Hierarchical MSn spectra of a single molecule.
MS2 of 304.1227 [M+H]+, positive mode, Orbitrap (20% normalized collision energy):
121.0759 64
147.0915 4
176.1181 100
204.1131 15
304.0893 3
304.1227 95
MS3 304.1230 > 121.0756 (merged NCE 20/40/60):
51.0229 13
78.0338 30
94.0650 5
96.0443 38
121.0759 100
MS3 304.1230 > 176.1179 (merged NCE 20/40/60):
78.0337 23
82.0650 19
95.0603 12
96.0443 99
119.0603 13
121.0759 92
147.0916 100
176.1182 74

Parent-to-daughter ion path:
C14H18N5OS+ -(C7H9N3OS)-> C7H9N2+
C14H18N5OS+ -(C4H4N2OS)-> C10H14N3+
FORMULA	C14H17N5OS
SMILES	c1cccc(N2CCN(CC(=O)Nc3nccs3)CC2)n1
